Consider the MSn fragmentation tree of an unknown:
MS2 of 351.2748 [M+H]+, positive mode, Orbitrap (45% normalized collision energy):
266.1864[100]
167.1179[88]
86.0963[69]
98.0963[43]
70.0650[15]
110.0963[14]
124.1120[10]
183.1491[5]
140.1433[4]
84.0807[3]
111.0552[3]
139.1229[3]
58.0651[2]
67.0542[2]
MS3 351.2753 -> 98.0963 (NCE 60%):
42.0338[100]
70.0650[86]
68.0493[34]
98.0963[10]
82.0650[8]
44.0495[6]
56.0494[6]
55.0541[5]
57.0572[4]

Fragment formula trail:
C19H35N4O2+ -(C13H23N3O2)-> C6H12N+
- Formula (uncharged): C19H34N4O2
- Any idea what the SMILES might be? CN1C2CCC1CN(C(=O)C(=O)NCC(C)(C)N1CCCCC1)CC2
